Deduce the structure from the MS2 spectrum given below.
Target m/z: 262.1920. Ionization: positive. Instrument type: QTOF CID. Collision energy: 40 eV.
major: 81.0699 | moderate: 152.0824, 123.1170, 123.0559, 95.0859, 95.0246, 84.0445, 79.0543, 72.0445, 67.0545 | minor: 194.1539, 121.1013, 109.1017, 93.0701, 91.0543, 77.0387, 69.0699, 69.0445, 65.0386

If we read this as [M+H]+, the neutral should be 262.1920 - 1.0073 = 261.1847 Da.
Formula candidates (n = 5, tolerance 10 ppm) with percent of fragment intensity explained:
C12H24FN3O2 -2.0 ppm, 76%
C15H23N3O +2.3 ppm, 100%
C13H28NO2P -4.0 ppm, 74%
C14H28ClNO -4.7 ppm, 6%
C8H20FN9 +8.2 ppm, 78%
m/z 123.1170 fits C15H23N3O (as C9H15+) and rules out C8H20FN9.
Given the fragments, C15H23N3O is the most plausible formula (+2.3 ppm; RDBE 6).
Main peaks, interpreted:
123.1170 C9H15+, loss of C6H9N3O
95.0859 C7H11+, loss of C8H13N3O
84.0445 C4H6NO+, loss of C11H18N2
81.0699 C6H9+, loss of C9H15N3O
79.0543 C6H7+, loss of C9H17N3O
Substructure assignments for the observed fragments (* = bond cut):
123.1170 *CC1(C(*)C(C)C)CCC1
Record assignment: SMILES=CC(C)C1N(C(=O)CCn2ccnc2)CC12CCC2; formula=C15H23N3O
